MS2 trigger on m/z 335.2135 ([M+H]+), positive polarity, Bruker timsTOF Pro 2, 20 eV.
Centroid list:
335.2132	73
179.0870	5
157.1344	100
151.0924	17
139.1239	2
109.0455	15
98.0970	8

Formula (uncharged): C19H27FN2O2
Candidate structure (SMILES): CC(=O)NCC1CCN(C(=O)C(C)CCc2ccccc2F)CC1
